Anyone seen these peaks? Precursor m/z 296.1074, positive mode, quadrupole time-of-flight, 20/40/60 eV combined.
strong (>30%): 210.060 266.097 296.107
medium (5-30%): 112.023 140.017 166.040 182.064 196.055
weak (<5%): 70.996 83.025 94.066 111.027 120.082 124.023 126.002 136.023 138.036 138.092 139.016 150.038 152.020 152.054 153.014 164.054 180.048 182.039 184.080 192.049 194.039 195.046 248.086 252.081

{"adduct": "[M+H]+", "formula": "C13H17N3O3S", "smiles": "COCc1noc(-c2sc(C3CCCOC3)nc2C)n1"}
